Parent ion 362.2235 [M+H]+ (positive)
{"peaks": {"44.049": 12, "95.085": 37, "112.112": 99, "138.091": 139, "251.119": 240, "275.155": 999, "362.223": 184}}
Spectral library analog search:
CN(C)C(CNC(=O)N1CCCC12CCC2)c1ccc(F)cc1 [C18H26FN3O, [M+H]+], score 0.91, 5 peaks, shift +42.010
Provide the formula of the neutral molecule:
C20H28FN3O2
Major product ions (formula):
275.155 C16H20FN2O+; 251.119 C13H16FN2O2+; 138.091 C8H12NO+; 112.112 C7H14N+; 95.085 C7H11+
Which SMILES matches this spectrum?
O=C(NCC(c1ccccc1F)N1CCOCC1)N1CCC(C2CC2)C1
Instrument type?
Orbitrap ID-X
CE:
NCE 20
